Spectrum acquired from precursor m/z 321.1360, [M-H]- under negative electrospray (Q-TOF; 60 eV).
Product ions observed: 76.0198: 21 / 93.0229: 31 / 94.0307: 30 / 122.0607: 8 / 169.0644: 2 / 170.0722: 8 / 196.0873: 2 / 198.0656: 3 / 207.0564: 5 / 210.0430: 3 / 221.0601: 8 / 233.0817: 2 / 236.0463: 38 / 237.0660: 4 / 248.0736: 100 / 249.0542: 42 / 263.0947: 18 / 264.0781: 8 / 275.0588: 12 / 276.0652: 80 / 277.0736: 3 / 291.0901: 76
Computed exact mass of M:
322.1430
Precursor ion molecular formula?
C18H17N4O2-
Write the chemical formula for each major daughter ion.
291.0901 C16H11N4O2-, 276.0652 C15H8N4O2-, 264.0781 C15H10N3O2-, 263.0947 C15H11N4O-, 170.0722 C10H8N3-, 122.0607 C7H8NO-, 94.0307 C5H4NO-, 76.0198 C5H2N-
Peak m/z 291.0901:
C16H11N4O2-
Going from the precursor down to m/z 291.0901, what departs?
C2H6
Proposed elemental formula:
C18H18N4O2
Rings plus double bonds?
12
Groups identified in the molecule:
amide, benzene ring, pyridine, imidazole
Deduced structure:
CCOc1ccc(C(=O)Nc2cccc(-c3nccn3C)c2)cn1
